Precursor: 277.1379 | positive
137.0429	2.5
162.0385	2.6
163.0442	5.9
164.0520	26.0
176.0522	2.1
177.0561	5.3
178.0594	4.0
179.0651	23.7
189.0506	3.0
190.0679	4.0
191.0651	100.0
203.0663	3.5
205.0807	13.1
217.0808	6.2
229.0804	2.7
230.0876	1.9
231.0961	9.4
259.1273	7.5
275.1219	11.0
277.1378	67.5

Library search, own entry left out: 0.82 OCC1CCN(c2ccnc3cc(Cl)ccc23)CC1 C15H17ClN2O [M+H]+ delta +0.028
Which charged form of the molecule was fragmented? [M+H]+
Monoisotopic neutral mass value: 276.1296
Chemical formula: C15H20N2OS
Which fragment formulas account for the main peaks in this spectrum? 259.1273 C15H19N2S+, 231.0961 C13H15N2S+, 217.0808 C12H13N2S+, 205.0807 C11H13N2S+, 191.0651 C10H11N2S+, 179.0651 C9H11N2S+, 164.0520 C9H10NS+, 163.0442 C9H9NS+
Substructure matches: alcohol, benzene ring, piperidine, thiazole
Assigned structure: c1cc(C)c(C)c2nc(N3CCC(CO)CC3)sc12
MS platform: Bruker timsTOF Pro 2
Energy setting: 40 eV
Collision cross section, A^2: 165.3
